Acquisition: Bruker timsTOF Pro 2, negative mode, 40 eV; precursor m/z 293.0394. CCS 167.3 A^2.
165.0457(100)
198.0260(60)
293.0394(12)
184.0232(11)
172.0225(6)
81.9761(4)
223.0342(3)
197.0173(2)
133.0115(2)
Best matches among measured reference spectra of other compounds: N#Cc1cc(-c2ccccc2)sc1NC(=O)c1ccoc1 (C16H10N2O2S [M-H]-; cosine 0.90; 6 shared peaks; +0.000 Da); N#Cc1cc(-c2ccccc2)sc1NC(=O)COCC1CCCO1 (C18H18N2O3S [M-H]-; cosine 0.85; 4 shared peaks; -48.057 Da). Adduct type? [M-H]-. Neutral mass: 294.0463. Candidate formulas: C16H10N2O2S (+1.3 ppm), C13H14ClF3S (+3.4 ppm), C18H8F2O2 (-8.7 ppm), C8H7ClN10O (-8.9 ppm); 64 CHNOPSFCl formulas within 10 ppm. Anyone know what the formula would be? C16H10N2O2S. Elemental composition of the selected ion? C16H9N2O2S-. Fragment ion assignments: 198.0260 C11H6N2S-, 184.0232 C11H6NS-, 172.0225 C10H6NS-. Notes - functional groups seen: amide; nitrile; benzene ring; furan; thiophene. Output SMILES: N#Cc1cc(-c2ccccc2)sc1NC(=O)c1ccco1.
